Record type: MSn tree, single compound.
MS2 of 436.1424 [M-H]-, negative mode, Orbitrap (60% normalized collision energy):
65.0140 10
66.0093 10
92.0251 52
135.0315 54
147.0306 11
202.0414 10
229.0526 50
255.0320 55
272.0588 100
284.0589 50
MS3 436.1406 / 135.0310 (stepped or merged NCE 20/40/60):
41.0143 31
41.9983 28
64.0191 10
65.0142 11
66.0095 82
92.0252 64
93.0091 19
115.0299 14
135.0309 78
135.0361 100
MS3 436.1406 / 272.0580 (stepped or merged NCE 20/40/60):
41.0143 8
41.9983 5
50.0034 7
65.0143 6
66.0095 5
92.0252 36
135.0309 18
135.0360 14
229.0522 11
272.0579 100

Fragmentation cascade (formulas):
C22H19FN5O4-, minus C17H16FNO3 gives C5H3N4O-
C22H19FN5O4-, minus C7H13FO3 gives C15H6N5O-
Q: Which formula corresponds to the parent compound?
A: C22H20FN5O4
Q: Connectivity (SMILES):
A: COc1ccc(CCNc2ncc3c(=O)n(-c4cccc(F)c4)c(=O)[nH]c3n2)cc1OC
